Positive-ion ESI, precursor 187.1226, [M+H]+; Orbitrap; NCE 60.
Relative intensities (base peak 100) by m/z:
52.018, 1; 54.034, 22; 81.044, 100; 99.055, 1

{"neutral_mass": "186.1157", "precursor_ion": "C12H15N2+", "fragments": "81.044 C4H5N2+", "formula": "C12H14N2", "rdbe": "7", "class": "Benzenoids > Benzene and substituted derivatives > Xylenes", "groups": "benzene ring, imidazole", "smiles": "Cc1cccc(Cc2cnc[nH]2)c1C", "name": "Detomidine"}
